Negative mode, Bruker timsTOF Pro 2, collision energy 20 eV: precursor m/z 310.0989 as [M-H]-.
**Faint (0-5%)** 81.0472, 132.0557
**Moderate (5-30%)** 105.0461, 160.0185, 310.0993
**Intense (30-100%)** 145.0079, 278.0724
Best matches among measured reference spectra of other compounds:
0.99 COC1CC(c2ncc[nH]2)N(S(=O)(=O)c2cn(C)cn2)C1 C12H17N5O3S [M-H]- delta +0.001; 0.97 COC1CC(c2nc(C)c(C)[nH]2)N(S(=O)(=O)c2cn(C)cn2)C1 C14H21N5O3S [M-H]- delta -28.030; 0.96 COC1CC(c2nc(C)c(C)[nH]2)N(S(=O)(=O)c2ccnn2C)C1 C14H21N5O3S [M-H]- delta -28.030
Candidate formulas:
C12H15ClFN7 (+0.1 ppm), C12H17N5O3S (+3.1 ppm), C9H18F5N3OS (-9.3 ppm); 40 CHNOPSFCl formulas within 10 ppm
What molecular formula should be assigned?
C12H17N5O3S
Annotate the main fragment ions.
278.0724 C11H12N5O2S-; 145.0079 C4H5N2O2S-; 105.0461 C6H5N2-
Determine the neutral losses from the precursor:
CH4O (methanol) to 278.0724
Which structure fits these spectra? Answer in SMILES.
COC1CC(c2ncc[nH]2)N(S(=O)(=O)c2ccnn2C)C1
Title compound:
5-{[(4R)-2-(1H-imidazol-2-yl)-4-methoxypyrrolidin-1-yl]sulfonyl}-1-methyl-1H-pyrazole
